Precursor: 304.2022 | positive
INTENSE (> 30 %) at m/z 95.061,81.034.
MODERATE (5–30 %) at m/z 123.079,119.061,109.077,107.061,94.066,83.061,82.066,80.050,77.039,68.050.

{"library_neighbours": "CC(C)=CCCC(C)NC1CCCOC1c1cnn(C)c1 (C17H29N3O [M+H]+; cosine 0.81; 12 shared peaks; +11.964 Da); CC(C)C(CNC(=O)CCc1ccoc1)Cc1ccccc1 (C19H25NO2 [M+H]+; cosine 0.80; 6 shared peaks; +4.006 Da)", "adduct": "[M+H]+", "formula": "C17H25N3O2", "fragments": "109.077 C6H9N2+, 107.061 C6H7N2+, 95.061 C5H7N2+, 83.061 C4H7N2+, 81.034 C5H5O+", "smiles": "CC(CCc1ccco1)NC1CCCOC1c1cnn(C)c1", "instrument": "Bruker timsTOF Pro 2", "collision_energy": "60 eV", "ccs": "168.7"}
